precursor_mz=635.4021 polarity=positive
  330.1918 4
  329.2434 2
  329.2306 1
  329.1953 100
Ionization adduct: [2M+Na]+. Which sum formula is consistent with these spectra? C16H26N4O2. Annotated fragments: 329.1953 C16H26N4NaO2+. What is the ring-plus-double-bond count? 6. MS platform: Bruker timsTOF Pro 2. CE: 20 eV. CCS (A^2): 263.0.
